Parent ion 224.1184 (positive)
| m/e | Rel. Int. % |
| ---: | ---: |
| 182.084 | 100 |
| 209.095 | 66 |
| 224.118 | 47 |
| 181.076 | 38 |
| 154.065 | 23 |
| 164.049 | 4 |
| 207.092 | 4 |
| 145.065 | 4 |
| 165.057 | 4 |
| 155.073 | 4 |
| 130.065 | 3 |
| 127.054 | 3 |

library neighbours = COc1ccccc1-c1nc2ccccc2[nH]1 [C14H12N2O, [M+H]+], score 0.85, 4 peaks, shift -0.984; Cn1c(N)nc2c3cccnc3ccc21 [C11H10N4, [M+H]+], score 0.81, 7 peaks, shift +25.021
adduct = [M]+
formula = C14H14N3+
precursor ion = C14H14N3+
fragments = 209.095 C13H11N3+; 207.092 C14H11N2+
class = Benzoquinolines
smiles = C[n+]1c2cc(N)ccc2cc2ccc(N)cc21
name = 3,6-Diamino-10-methylacridinium
instrument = Orbitrap ID-X, MSn scans merged into one pseudo-MS2
collision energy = stepped or merged NCE 20/40/60
